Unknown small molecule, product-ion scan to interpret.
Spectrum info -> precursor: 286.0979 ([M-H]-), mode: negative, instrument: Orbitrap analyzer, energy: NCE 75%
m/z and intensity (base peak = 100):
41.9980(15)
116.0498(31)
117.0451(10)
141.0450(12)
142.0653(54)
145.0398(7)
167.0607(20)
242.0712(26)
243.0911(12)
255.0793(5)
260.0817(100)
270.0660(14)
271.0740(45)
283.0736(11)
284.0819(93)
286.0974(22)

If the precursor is [M-H]-, then M = 286.0979 + 1.0073 = 287.1052 Da.
There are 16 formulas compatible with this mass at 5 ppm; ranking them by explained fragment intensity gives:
C8H11F2N9O -1.0 ppm, 100%
C18H13N3O -2.4 ppm, 100%
C10H17N5O3S -0.1 ppm, 92%
C7H18FN5O4S -4.1 ppm, 88%
Rather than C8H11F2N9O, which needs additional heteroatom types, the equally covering C18H13N3O is selected (-2.4 ppm, RDBE 14).
Sub-formulas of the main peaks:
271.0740 C17H9N3O-, loss of CH3
270.0660 C17H8N3O-, loss of CH4
260.0817 C16H10N3O-, loss of acetylene (C2H2)
242.0712 C16H8N3-, loss of C2H4O
142.0653 C10H8N-, loss of C8H4N2O
141.0450 C9H5N2-, loss of C9H7NO
117.0451 C7H5N2-, loss of C11H7NO
116.0498 C8H6N-, loss of C10H6N2O
41.9980 CNO-, loss of C17H12N2; cyanate
Structural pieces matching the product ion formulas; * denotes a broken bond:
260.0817 *c1c(-c2cc3ccncc3c(=O)n2*)[nH]c2ccccc12
142.0653 *CCc1c(*)[nH]c2ccccc12
116.0498 *c1[nH]c2ccccc2c1*
We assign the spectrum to Parvine, formula C18H13N3O, SMILES [nH]1c2c(c3ccccc13)CCn1c-2cc2ccncc2c1=O.
Chemical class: Organoheterocyclic compounds / Indoles and derivatives
Which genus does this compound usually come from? Sarcocephalus
